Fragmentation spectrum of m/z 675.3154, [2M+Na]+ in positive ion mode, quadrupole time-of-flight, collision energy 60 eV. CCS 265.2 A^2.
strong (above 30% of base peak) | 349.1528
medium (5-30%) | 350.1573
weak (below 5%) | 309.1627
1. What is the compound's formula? C19H22N2O3
